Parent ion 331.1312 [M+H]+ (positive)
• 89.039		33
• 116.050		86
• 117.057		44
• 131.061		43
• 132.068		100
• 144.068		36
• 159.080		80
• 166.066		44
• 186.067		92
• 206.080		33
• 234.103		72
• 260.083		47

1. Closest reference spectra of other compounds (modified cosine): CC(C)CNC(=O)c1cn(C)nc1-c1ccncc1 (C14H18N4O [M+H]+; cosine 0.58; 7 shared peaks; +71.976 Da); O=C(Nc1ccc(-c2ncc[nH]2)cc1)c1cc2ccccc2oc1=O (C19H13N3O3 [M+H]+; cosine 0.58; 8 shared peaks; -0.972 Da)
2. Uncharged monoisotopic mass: 330.1229
3. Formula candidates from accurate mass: C18H14N6O (+3.1 ppm), C12H16F2N6O3 (-3.9 ppm), C10H24ClN4O4P (+4.7 ppm), C11H23FN2O6S (-6.5 ppm), C15H24ClN2O2P (-7.5 ppm); 61 CHNOPSFCl formulas within 10 ppm
4. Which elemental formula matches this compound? C18H14N6O
5. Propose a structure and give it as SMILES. O=C(Nc1cccc(-n2ccnc2)c1)c1cccc(-n2ccnn2)c1
6. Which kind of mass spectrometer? Bruker timsTOF Pro 2
7. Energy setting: 60 eV
8. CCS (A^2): 178.8
